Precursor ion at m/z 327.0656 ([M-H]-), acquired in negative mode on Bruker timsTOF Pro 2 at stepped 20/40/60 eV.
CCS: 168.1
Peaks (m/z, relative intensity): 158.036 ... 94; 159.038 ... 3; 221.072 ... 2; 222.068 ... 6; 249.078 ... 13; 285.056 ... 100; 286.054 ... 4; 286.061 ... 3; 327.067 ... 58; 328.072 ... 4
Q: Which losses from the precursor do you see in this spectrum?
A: C2H2O (ketene) to 285.056
Q: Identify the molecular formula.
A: C16H13ClN4O2
Q: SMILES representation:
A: N(C(C)=O)c1ccc(Cl)c(C(=O)Nc2ccc3c[nH]nc3c2)c1
Q: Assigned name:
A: 2-chloro-5-acetamido-N-(2H-indazol-6-yl)benzamide
